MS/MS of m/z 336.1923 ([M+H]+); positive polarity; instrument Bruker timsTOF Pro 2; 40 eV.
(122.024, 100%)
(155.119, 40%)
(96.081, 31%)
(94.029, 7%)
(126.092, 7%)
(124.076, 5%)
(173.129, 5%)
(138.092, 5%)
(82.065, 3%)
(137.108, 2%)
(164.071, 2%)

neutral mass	335.1845
formula	C17H25N3O4
smiles	CNC(=O)CC1(O)CCCN(C(=O)c2ccc(OC(C)C)nc2)C1
